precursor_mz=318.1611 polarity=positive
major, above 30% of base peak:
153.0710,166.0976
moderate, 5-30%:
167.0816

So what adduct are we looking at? [M+H]+. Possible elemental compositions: C17H20FN3O2 (-0.4 ppm), C14H24ClF4N (+1.5 ppm), C9H24FN5O4S (+1.6 ppm); 15 CHNOPSFCl formulas within 5 ppm. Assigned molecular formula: C17H20FN3O2. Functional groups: amide, methoxy, benzene ring, imidazole, aryl fluoride. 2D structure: COc1ccc(C(C)NC(=O)c2cn3c(n2)CCCC3)cc1F. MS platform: Orbitrap ID-X. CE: NCE 20%.
